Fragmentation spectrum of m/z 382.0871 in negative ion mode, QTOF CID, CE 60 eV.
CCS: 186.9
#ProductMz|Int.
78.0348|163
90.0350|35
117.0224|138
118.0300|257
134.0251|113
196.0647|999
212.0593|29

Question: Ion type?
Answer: [M-H]-
Question: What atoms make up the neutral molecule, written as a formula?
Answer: C19H17N3O4S
Question: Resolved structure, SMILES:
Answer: COc1cccc(NS(=O)(=O)c2ccc(NC(=O)c3ccncc3)cc2)c1
